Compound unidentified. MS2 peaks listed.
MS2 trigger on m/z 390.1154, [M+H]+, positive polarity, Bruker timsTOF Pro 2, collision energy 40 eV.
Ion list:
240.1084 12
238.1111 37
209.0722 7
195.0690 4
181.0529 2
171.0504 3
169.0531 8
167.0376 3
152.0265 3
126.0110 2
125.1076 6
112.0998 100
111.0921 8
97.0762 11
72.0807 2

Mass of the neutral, [M+H]+ basis: 390.1154 - 1.0073 = 389.1081 Da
formula_candidates=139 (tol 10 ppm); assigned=C18H20ClN5OS; error=+1.1 ppm; rdbe=11
Main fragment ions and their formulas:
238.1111 C12H17ClN3+, loss of C6H4N2OS
195.0690 C10H12ClN2+, loss of C8H9N3OS
169.0531 C8H10ClN2+, loss of C10H11N3OS
125.1076 C7H13N2+, loss of C11H8ClN3OS
112.0998 C6H12N2+, loss of C12H9ClN3OS
111.0921 C6H11N2+, loss of C12H10ClN3OS
97.0762 C5H9N2+, loss of C13H12ClN3OS
These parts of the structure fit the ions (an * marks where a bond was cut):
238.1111 *C(C)N1CCN(Cc2ncccc2Cl)CC1
195.0690 *CCN(CC*)Cc1ncccc1Cl
125.1076 *CN1CCN(C(*)C)CC1
112.0998 *C(C)N1CCN(*)CC1
Candidate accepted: c1ccnc(CN2CCN(C(C)c3nc(-c4cccs4)no3)CC2)c1Cl, C18H20ClN5OS.
